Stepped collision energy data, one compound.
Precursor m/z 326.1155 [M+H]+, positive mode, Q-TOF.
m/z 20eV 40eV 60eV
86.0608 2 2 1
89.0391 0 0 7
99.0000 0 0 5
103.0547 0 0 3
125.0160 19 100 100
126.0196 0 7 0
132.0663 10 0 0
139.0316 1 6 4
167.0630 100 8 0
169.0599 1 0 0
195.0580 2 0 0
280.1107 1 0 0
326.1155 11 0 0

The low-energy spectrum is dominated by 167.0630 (C10H12Cl+), the high-energy spectrum by 125.0160 (C7H6Cl+).
Question: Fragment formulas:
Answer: 167.0630 C10H12Cl+, 125.0160 C7H6Cl+
Question: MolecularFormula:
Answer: C16H20ClNO4
Question: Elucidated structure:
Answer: CC(C)(Cc1cccc(Cl)c1)C(=O)N1CCOC(C(=O)O)C1
Question: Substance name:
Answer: 4-[3-(3-chlorophenyl)-2,2-dimethylpropanoyl]morpholine-2-carboxylic acid
